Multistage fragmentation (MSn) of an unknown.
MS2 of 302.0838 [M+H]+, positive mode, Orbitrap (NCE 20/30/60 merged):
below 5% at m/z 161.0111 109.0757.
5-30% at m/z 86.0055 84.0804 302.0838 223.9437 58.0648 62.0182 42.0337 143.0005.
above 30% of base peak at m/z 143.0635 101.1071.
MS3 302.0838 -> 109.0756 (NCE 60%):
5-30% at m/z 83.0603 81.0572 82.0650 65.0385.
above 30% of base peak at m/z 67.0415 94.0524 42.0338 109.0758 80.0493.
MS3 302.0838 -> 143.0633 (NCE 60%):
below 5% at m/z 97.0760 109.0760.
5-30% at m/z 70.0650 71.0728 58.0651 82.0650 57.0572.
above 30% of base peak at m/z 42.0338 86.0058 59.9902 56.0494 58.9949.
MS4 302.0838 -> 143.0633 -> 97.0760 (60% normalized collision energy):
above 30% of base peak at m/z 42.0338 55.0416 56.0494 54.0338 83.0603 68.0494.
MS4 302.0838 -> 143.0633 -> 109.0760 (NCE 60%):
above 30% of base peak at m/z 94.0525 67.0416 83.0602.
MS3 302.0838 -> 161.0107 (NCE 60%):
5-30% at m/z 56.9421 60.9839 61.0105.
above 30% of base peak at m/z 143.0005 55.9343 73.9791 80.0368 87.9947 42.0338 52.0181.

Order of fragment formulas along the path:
C11H17ClN5OS+ -(C5H6ClN3O)-> C6H11N2S+ -(CH2S)-> C5H9N2+
C11H17ClN5OS+ -(C5H6ClN3O)-> C6H11N2S+ -(H2S)-> C6H9N2+
Write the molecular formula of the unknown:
C11H16ClN5OS
Compound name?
4-chloro-1-methyl-N-[(4-methyl-1-piperazinyl)carbothioyl]-1H-pyrazole-3-carboxamide
Structure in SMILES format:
C1CN(C(=S)NC(=O)c2nn(C)cc2Cl)CCN1C
